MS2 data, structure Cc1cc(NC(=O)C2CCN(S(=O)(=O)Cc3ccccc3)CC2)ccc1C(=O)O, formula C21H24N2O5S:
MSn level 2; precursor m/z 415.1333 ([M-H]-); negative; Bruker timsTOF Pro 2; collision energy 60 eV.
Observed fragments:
> 30 %: 106.0657, 217.1343
5–30 %: 216.1245
≤ 5 %: 170.0265, 261.1192
Ion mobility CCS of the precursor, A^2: 211.6
